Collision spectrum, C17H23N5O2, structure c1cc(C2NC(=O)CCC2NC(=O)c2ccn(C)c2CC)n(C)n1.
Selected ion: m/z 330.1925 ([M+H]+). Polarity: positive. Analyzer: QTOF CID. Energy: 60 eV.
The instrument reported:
abundant (> 30 %): m/z 136.0762 [C8H10NO+],93.0577 [C6H7N+],121.0527,108.0811 [C7H10N+]
less abundant (5–30 %): m/z 98.0841 [C5H10N2+],92.0498 [C6H6N+],83.0607 [C4H7N2+],107.0731 [C7H9N+],97.0768 [C5H9N2+]
low abundance (≤ 5 %): m/z 80.0497 [C5H6N+],108.0451 [C6H6NO+],79.0543 [C6H7+]
